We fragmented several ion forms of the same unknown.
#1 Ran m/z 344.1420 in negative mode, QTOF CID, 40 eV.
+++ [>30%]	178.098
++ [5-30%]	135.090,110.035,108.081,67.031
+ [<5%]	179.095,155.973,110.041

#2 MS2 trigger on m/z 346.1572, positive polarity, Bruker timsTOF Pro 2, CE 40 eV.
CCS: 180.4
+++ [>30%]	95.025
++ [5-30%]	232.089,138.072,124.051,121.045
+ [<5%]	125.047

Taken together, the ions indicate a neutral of 345.1493 from 344.1420 as [M-H]-; 345.1499 from 346.1572 as [M+H]+.
Formula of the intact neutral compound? C18H20FN3O3
Annotated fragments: from the [M+H]+ precursor, 232.089 C12H11FN3O+, 138.072 C8H9FN+, 124.051 C5H6N3O+, 121.045 C8H6F+
Report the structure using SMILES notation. c1cc(C(CNC(=O)c2ccnn2C2CCCC2)C(=O)O)ccc1F
